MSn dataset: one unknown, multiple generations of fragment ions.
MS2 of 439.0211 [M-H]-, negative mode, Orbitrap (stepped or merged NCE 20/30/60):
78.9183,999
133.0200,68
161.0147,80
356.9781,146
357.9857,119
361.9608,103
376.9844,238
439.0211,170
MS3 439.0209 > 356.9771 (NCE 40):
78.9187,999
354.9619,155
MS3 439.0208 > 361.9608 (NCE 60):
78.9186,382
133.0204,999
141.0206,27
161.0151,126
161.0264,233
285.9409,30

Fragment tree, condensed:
C17H14BrF2N4O3- -(C2H7FO2)-> C15H7BrFN4O-
Formula: C17H15BrF2N4O3
Class: Benzene and substituted derivatives / Benzoic acids and derivatives
Smiles: Cn1cnc2c(F)c(Nc3ccc(Br)cc3F)c(C(=O)NOCCO)cc21
Name: Binimetinib
